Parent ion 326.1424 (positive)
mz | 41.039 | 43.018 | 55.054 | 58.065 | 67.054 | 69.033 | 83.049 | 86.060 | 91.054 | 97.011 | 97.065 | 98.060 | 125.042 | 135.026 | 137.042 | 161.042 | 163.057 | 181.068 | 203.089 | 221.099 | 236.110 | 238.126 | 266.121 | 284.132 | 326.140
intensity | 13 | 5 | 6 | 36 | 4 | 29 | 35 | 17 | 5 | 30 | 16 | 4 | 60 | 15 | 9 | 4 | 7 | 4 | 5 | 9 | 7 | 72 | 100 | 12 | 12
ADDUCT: [M+H]+
CANDIDATE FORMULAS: C16H23NO4S (+1.1 ppm), C14H25F2NOS2 (+1.7 ppm), C11H18F3N5O3 (-3.2 ppm); 20 CHNOPSFCl formulas within 5 ppm
FORMULA: C16H23NO4S
FRAGMENTS: 266.121 C14H20NO2S+; 238.126 C13H20NOS+; 125.042 C7H9S+
SMILES: CC(=O)OC(C)(C)C(=O)NCC1(c2ccsc2)CCOCC1
INSTRUMENT: Orbitrap ID-X, MSn scans merged into one pseudo-MS2
COLLISION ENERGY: merged NCE 15/20/40/60
